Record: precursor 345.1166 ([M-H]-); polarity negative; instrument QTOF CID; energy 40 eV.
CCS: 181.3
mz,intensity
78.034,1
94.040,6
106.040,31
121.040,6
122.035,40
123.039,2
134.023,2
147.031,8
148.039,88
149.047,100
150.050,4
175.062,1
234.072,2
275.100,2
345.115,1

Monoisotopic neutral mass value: 346.1241
Main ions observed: 149.047 C6H5N4O-, 147.031 C6H3N4O-, 122.035 C5H4N3O-, 106.040 C5H4N3-, 94.040 C4H4N3-
What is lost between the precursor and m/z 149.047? C11H10F2O
What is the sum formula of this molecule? C17H16F2N4O2
Structure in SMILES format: Cc1noc2ncnc(NC3CCCc4cc(OC(F)F)ccc43)c12
What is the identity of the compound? N-[6-(difluoromethoxy)-1,2,3,4-tetrahydronaphthalen-1-yl]-3-methyl-[1,2]oxazolo[5,4-d]pyrimidin-4-amine
